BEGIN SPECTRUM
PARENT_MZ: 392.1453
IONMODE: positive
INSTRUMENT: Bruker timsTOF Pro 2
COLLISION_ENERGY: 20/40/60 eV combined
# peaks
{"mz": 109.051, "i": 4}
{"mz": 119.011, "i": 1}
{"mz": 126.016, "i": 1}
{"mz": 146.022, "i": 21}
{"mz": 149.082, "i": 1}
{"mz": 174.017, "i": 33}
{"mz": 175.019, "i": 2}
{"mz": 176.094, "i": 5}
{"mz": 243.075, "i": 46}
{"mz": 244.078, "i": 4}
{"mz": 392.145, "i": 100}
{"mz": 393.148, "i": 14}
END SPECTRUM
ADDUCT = [M+H]+
NEUTRAL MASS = 391.1368
FORMULA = C17H16F3N7O
SMILES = Cc1cc(N2CCN(C(=O)c3ccncc3C(F)(F)F)CC2)n2ncnc2n1
